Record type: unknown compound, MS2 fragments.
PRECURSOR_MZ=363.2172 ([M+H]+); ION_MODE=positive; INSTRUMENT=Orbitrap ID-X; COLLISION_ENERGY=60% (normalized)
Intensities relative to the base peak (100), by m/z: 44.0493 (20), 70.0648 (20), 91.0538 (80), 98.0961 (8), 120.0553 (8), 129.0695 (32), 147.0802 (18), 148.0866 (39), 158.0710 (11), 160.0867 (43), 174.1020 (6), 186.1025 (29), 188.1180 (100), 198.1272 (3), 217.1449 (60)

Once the [M+H]+ adduct is accounted for, M = 363.2172 - 1.0073 = 362.2099 Da.
My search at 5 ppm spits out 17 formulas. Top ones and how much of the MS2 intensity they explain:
C12H24F2N10O -0.9 ppm, 54%
C22H26N4O -2.0 ppm, 87%
C15H23FN10 +2.2 ppm, 84%
Unlike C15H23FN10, C22H26N4O can explain m/z 147.0802, namely as C10H11O+.
Given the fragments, C22H26N4O is the most plausible formula (-2.0 ppm; RDBE 12).
Assigned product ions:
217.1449 C12H17N4+, loss of C10H10O
188.1180 C11H14N3+, loss of C11H13NO
186.1025 C11H12N3+, loss of C11H15NO
160.0867 C9H10N3+, loss of C13H17NO
148.0866 C8H10N3+, loss of C14H17NO
129.0695 C10H9+, loss of C12H18N4O
91.0538 C7H7+, loss of C15H20N4O; benzyl/tropylium
70.0648 C4H8N+, loss of C18H19N3O; pyrrolinium (proline/pyrrolidine immonium)
44.0493 C2H6N+, loss of C20H21N3O
Fragment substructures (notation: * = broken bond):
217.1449 *N1CCC(c2nc3cccnc3n2CC)C1
160.0867 *C(*)c1nc2cccnc2n1CC
148.0866 *c1nc2cccnc2n1CC
91.0538 *Cc1ccccc1
The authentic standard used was 1-(3-{3-ETHYL-3H-IMIDAZO[4,5-B]PYRIDIN-2-YL}PYRROLIDIN-1-YL)-4-PHENYLBUTAN-1-ONE, C22H26N4O, SMILES C(=O)(CCCc1ccccc1)N1CCC(c2nc3cccnc3n2CC)C1.
